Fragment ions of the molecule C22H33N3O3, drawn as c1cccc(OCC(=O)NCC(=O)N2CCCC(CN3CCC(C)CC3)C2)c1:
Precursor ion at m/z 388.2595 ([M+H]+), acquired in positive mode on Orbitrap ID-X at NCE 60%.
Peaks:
abundant (over 30%)	112.1118 [C7H14N+]	98.0961 [C6H12N+]
less abundant (5 to 30%)	197.2011 [C12H25N2+]	164.0703 [C9H10NO2+]	107.0489 [C7H7O+]	70.0648 [C4H8N+]	69.0696 [C5H9+]	44.0494 [C2H6N+]	42.0337 [C2H4N+]
low abundance (up to 5%)	100.1118 [C6H14N+]	96.0805 [C6H10N+]	95.0489 [C6H7O+]	79.0540 [C6H7+]	77.0384 [C6H5+]
